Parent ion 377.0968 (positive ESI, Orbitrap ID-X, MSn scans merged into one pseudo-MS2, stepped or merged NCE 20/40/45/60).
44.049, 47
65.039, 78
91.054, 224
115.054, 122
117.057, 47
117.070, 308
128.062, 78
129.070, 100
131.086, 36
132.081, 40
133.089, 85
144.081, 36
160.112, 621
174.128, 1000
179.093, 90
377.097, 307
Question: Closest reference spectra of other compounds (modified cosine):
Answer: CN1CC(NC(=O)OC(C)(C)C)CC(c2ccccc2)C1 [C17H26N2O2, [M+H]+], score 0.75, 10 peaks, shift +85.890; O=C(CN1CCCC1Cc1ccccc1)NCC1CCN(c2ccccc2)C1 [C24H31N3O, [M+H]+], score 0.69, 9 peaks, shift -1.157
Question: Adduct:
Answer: [M+H]+
Question: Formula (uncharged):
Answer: C17H21BrN4O
Question: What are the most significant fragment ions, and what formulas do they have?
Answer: 174.128 C12H16N+, 160.112 C11H14N+, 117.070 C9H9+, 115.054 C9H7+, 91.054 C7H7+
Question: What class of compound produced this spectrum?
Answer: Piperidines / Phenylpiperidines
Question: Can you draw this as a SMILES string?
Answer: CN1CC(Nc2cnn(C)c(=O)c2Br)CC(c2ccccc2)C1
